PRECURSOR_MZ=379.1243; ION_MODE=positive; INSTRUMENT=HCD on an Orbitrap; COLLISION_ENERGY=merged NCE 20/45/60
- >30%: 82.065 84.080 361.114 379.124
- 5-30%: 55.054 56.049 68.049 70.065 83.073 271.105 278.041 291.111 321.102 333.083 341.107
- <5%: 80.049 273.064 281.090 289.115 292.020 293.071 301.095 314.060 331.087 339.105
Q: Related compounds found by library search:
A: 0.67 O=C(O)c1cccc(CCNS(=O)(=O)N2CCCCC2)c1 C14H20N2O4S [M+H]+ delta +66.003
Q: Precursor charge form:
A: [M+H]+
Q: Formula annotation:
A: C17H16F6N2O
Q: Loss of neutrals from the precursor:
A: H2O (water) to 361.114
Q: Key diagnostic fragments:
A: 84.080 = tetrahydropyridinium (piperidine type)
Q: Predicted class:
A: Quinolines and derivatives / 4-quinolinemethanols
Q: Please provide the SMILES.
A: OC(c1cc(C(F)(F)F)nc2c(C(F)(F)F)cccc12)C1CCCCN1
Q: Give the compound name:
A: mefloquine
